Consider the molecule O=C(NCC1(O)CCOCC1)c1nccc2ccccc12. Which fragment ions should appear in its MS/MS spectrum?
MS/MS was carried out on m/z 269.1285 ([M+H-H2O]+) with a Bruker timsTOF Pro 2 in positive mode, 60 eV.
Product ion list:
74.0148 -- 2
75.0229 -- 4
77.0385 -- 10 <C6H5+>
101.0390 -- 27
102.0341 -- 5 <C7H4N+>
128.0501 -- 100 <C9H6N+>
Ion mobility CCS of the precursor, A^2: 158.8
